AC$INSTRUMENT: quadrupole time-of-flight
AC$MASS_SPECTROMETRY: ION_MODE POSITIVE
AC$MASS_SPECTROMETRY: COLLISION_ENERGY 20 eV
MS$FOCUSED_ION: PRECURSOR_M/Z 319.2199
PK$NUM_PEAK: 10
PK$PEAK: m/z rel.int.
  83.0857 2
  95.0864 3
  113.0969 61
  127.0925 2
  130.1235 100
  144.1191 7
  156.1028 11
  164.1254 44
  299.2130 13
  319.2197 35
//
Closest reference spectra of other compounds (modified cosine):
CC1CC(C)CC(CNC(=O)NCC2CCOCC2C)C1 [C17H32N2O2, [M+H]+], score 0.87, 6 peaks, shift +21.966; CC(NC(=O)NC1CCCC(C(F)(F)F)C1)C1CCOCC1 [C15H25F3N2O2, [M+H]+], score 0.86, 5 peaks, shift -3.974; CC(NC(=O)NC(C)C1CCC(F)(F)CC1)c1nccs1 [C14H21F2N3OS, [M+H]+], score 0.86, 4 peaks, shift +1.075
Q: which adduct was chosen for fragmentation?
[M+H]+
Which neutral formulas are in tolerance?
C18H32ClFO (+0.2 ppm), C19H30N2S (-1.1 ppm), C16H28F2N2O2 (+2.3 ppm), C18H35ClS (-6.8 ppm), C11H26F4N6 (-9.1 ppm); 13 CHNOPSFCl formulas within 10 ppm
Best-fit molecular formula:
C16H28F2N2O2
Formula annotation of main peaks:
299.2130 C16H28FN2O2+; 164.1254 C8H16F2N+; 156.1028 C8H14NO2+; 144.1191 C8H15FN+; 130.1235 C7H16NO+; 113.0969 C7H13O+
What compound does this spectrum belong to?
1-[1-(4,4-difluorocyclohexyl)ethyl]-3-[(3-methyloxan-4-yl)methyl]urea
Tentative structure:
CC1COCCC1CNC(=O)NC(C)C1CCC(F)(F)CC1
